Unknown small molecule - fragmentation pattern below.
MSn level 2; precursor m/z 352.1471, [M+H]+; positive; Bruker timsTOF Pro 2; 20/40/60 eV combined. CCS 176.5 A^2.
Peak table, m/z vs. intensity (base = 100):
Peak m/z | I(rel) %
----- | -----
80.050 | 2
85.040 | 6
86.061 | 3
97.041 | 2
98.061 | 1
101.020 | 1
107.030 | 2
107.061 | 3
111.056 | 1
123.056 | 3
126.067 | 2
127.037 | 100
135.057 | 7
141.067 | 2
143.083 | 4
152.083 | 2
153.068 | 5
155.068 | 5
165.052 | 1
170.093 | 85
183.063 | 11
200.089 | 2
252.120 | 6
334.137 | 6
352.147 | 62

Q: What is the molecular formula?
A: C17H19F2N3O3
Q: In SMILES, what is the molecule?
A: c1c(F)ccc(F)c1CCCC(=O)NC1COCC1Oc1cn[nH]c1
Q: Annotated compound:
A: 4-(2,5-difluorophenyl)-N-[(3S,4S)-4-(1H-pyrazol-4-yloxy)oxolan-3-yl]butanamide
